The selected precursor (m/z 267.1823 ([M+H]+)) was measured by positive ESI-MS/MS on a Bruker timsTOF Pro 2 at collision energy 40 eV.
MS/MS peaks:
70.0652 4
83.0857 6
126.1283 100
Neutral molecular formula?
C13H22N4O2
Which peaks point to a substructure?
70.0652 = pyrrolinium (proline/pyrrolidine immonium)
Total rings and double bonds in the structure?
5
Which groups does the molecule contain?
amide, tertiary amine, pyrrolidine
Structure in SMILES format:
Cc1nc(CNC(=O)C(C)N2C(C)CCC2C)no1
Which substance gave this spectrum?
2-(2,5-dimethylpyrrolidin-1-yl)-N-[(5-methyl-1,2,4-oxadiazol-3-yl)methyl]propanamide
